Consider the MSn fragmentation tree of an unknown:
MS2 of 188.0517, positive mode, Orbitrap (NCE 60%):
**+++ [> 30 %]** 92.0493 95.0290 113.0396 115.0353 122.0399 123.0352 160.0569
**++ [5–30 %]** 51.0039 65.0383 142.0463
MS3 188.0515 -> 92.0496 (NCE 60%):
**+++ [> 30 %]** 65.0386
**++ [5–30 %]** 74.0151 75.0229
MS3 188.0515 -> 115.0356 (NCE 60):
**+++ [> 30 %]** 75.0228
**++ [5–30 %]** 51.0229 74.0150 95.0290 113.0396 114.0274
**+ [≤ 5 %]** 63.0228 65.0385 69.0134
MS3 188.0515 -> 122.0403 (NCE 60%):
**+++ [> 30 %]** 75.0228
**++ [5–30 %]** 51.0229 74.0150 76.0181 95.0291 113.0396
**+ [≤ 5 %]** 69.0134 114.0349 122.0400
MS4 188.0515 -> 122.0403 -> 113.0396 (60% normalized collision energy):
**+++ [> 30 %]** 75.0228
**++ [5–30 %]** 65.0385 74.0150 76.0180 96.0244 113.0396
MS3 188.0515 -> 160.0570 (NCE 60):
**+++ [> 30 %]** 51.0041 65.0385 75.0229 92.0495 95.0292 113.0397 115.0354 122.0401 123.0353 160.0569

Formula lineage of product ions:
C8H8F2NO2+ -(C2H2F2O2)-> C6H6N+
C8H8F2NO2+ -(CH3FO2)-> C7H5FN+
C8H8F2NO2+ -(CO)-> C7H8F2NO+
What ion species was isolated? [M+H]+
Elemental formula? C8H7F2NO2
Suggested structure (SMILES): Cc1cc(C(=O)O)ncc1C(F)F
Which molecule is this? 5-(Difluoromethyl)-4-methylpyridine-2-carboxylic acid
